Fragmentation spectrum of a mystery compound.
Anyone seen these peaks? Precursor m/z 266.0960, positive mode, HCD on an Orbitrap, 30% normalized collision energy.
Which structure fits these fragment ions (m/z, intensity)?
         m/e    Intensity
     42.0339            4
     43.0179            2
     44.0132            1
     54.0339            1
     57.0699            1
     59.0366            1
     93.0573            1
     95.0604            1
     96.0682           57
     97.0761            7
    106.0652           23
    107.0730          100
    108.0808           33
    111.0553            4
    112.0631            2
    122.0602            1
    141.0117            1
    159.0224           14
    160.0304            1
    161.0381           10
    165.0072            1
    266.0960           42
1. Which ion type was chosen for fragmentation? [M+H]+
2. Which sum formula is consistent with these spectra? C12H15N3O2S
3. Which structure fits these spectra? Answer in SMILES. Cc1n[nH]c(C)c1S(=O)(=O)N(C)c1ccccc1
